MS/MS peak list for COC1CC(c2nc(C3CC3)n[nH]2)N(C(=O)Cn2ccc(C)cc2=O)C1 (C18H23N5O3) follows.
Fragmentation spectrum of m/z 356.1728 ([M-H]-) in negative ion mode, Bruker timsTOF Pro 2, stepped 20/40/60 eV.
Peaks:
strong (>30%): 356.173 207.125
medium (5-30%): 175.099 148.088 324.147 108.045 158.072 173.084 133.052 146.072
weak (<5%): 165.067 149.087 190.098
